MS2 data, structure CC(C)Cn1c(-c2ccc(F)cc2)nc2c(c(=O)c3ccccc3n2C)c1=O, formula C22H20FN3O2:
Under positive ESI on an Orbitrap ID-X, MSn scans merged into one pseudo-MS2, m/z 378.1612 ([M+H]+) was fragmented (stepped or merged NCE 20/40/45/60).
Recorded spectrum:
57.070 = 2
58.065 = 2
118.041 = 3
132.044 = 3
133.076 = 5
155.060 = 3
158.060 = 4
158.071 = 5
183.055 = 11
186.042 = 2
201.066 = 16
226.061 = 4
322.098 = 100
378.161 = 70
